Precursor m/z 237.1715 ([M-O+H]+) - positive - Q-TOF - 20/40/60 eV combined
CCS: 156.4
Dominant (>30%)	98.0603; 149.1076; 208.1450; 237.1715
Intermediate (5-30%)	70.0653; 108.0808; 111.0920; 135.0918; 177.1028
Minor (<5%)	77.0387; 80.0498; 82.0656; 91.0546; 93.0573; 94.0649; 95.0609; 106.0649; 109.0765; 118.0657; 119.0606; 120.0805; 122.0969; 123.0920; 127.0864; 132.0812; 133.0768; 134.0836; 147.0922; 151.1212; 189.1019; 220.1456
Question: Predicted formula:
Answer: C12H20N4O2
Question: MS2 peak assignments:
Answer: 108.0808 C7H10N+, 98.0603 C5H8NO+, 94.0649 C6H8N+, 70.0653 C4H8N+
Question: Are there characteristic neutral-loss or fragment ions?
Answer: 70.0653 = pyrrolinium (proline/pyrrolidine immonium)
Question: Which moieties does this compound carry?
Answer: amide; alcohol; pyrrolidine
Question: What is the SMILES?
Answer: C1CCN(C(=O)CC(C)(C)O)C1Cn1ccnn1
Question: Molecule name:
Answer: 3-hydroxy-3-methyl-1-[(2S)-2-[(1H-1,2,3-triazol-1-yl)methyl]pyrrolidin-1-yl]butan-1-one
